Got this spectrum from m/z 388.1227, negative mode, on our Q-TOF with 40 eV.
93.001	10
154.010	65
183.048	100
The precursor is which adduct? [M+HCOO]-
Which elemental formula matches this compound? C19H21NO3S
Major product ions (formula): 183.048 C9H11O2S-, 154.010 C7H6O2S-, 93.001 C2H5O2S-
What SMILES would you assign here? CCS(=O)(=O)c1cccc(CC(=O)NC2CCc3ccccc32)c1
Record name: N-(2,3-dihydro-1H-inden-1-yl)-2-[3-(ethanesulfonyl)phenyl]acetamide
